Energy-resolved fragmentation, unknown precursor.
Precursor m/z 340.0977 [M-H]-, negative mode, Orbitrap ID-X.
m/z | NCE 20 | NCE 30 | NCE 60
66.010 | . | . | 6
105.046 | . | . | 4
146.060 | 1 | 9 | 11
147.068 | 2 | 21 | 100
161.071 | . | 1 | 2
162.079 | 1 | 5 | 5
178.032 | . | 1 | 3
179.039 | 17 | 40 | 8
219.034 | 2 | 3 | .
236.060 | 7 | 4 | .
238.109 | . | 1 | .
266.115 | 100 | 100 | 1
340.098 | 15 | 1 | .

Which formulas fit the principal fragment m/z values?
179.039 C7H7N4S-; 147.068 C7H7N4-; 146.060 C7H6N4-
What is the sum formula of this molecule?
C15H15N7OS
Q: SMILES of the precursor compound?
c12nc(C)cc(C)n1nc(SCC(=O)NN=Cc1cccnc1)n2
